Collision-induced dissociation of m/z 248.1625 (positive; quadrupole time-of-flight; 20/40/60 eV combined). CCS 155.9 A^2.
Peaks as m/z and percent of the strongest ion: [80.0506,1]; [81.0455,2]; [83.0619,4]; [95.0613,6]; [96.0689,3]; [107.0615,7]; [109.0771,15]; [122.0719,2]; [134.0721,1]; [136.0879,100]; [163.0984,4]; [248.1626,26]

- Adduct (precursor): [M+H]+
- Give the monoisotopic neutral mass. 247.1545
- Formula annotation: C11H17N7
- Assign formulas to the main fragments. 136.0879 C7H10N3+, 109.0771 C6H9N2+, 107.0615 C6H7N2+
- Which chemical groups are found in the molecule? tertiary amine, imidazole
- Molecular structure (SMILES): CCCn1nnnc1CN1CCn2ccnc2C1
